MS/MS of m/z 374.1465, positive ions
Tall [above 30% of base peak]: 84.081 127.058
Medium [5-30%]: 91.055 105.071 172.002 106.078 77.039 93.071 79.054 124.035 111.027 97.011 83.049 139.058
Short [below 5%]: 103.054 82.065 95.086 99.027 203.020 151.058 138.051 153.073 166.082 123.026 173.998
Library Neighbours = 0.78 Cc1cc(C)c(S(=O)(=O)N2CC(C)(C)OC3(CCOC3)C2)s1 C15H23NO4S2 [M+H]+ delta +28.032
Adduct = [M+H]+
Candidate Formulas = C13H24FNO10 (+2.1 ppm), C17H27NO4S2 (+2.9 ppm), C15H24FN5OS2 (-3.8 ppm), C10H21F6N5OS (+5.7 ppm), C20H21F2N3S (-8.6 ppm); 88 CHNOPSFCl formulas within 10 ppm
Formula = C17H27NO4S2
Precursor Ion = C17H28NO4S2+
Smiles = s1c(C(C)(C)C)ccc1S(=O)(=O)N1CC(C)(C)OC2(CCOC2)C1
Instrument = Bruker timsTOF Pro 2
Collision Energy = 60 eV
Ccs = 184.7
